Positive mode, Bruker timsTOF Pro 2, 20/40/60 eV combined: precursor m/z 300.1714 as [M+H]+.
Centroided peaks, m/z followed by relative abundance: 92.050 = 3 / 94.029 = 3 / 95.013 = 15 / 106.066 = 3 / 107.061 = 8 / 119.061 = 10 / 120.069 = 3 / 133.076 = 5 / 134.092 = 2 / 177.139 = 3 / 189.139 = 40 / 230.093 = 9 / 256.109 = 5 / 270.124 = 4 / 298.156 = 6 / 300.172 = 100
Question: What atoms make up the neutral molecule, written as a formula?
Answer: C17H21N3O2
Question: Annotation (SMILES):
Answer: CC1CCN(c2ccc(CNC(=O)c3ccoc3)cn2)CC1
